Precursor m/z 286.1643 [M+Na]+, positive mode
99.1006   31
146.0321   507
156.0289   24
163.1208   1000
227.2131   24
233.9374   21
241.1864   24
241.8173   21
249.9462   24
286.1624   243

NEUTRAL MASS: 263.1746
CANDIDATE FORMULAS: C13H21N5O (+1.8 ppm), C12H26ClN3O (-5.2 ppm), C12H25NO5 (+6.9 ppm); 6 CHNOPSFCl formulas within 10 ppm
FORMULA: C13H21N5O
RDBE: 6
SMILES: Cn1ccc(NC(=O)N2CCN(CC3CC3)CC2)n1
INSTRUMENT: Bruker timsTOF Pro 2
COLLISION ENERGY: 20 eV
CCS: 178.8
